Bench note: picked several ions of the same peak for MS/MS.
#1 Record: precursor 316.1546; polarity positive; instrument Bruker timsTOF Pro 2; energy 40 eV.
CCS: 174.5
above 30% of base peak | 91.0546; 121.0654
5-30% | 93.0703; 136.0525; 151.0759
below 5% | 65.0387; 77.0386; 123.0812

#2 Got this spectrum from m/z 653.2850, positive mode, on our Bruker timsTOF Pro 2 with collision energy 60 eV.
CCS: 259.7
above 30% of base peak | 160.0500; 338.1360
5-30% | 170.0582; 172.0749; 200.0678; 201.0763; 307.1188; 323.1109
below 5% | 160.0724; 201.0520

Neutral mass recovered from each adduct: 315.1473 from 316.1546 as [M+H]+; 315.1479 from 653.2850 as [2M+Na]+.
1. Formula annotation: C18H21NO4
2. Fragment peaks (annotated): from the [M+H]+ precursor, 151.0759 C9H11O2+; 136.0525 C8H8O2+; 121.0654 C8H9O+; 93.0703 C7H9+; 91.0546 C7H7+
3. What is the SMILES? COc1ccccc1CNC(=O)COc1ccc(C)cc1OC
